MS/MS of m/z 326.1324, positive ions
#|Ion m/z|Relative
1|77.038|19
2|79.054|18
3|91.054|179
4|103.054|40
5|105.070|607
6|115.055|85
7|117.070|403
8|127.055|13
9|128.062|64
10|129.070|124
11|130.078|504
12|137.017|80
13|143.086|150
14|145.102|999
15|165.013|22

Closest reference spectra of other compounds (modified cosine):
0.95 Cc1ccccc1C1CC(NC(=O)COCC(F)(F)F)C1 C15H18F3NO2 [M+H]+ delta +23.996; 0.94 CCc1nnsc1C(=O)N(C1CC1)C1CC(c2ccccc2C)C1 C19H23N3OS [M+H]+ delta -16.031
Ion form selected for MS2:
[M+H]+
Formulas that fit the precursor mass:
C18H19N3OS (+0.7 ppm), C13H22F2NO4P (-1.0 ppm), C17H21ClFNO2 (+2.0 ppm), C9H20ClN7O4 (-4.3 ppm), C10H18ClF2N7O (+6.7 ppm); 46 CHNOPSFCl formulas within 10 ppm
Formula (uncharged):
C18H19N3OS
Formula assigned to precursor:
C18H20N3OS+
Fragmentation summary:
145.102 C11H13+; 130.078 C10H10+; 105.070 C8H9+
Substance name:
N-[cyclopropyl(2-methylphenyl)methyl]-2-{imidazo[2,1-b][1,3]thiazol-6-yl}acetamide
Tentative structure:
Cc1ccccc1C(NC(=O)Cc1cn2ccsc2n1)C1CC1
Instrument:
Bruker timsTOF Pro 2
CE:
40 eV
CCS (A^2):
183.5
